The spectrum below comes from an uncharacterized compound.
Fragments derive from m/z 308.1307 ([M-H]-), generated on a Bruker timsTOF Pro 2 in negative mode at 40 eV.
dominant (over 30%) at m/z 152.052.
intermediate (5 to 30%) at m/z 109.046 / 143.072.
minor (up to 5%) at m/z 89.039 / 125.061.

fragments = 152.052 C8H7FNO-, 143.072 C7H11O3-, 109.046 C7H6F-
formula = C16H20FNO4
rdbe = 7
smiles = Cc1cc(F)cc(C(=O)NCC(C(=O)O)C2CCOCC2)c1
